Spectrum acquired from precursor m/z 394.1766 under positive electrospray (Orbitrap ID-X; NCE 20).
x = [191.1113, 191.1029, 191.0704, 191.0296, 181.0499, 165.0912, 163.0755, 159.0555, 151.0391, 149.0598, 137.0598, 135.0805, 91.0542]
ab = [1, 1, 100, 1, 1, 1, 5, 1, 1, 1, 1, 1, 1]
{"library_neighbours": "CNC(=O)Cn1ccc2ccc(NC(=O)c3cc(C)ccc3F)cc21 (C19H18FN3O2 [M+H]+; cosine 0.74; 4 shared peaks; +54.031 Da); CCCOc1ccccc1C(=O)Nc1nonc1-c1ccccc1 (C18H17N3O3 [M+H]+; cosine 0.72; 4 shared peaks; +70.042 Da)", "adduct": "[M+H]+", "formula": "C22H23N3O4", "rdbe": "13", "smiles": "C=CCOc1cc(OC)ccc1C(=O)NC(C)c1nc(Cc2ccccc2)no1"}
